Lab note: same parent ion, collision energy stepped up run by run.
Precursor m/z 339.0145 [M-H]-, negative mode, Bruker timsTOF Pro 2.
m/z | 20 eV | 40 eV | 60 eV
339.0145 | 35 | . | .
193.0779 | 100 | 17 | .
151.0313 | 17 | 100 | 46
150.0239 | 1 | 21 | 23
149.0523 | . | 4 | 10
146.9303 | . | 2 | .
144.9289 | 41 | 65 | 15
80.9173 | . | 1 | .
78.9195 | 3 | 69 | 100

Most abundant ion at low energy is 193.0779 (C10H10FN2O-); at high energy it is 78.9195 (Br-).
Note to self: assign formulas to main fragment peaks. 193.0779 C10H10FN2O-, 151.0313 C7H4FN2O-, 150.0239 C7H3FN2O-, 149.0523 C8H6FN2-, 144.9289 C4H2BrO-, 78.9195 Br-. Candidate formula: C14H14BrFN2O2. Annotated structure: CC(C)Nc1cc(F)ccc1NC(=O)c1occc1Br. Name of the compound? 3-bromo-N-{4-fluoro-2-[(propan-2-yl)amino]phenyl}furan-2-carboxamide.
